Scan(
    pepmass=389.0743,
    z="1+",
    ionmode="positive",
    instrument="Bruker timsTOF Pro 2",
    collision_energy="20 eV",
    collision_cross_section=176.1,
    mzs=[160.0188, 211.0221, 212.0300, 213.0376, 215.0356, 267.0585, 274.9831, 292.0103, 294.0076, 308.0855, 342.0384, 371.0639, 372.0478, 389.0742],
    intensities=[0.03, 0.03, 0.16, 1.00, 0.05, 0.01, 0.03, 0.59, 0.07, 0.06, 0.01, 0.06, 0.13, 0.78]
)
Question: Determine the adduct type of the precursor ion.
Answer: [M+H]+
Question: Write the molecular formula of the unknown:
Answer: C17H16N4O3S2
Question: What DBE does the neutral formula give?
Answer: 12
Question: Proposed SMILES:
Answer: Cn1ccc(NC(=O)c2ccccc2Sc2ccc(S(N)(=O)=O)cc2)n1
Question: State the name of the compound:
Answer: N-(1-methyl-1H-pyrazol-3-yl)-2-[(4-sulfamoylphenyl)sulfanyl]benzamide
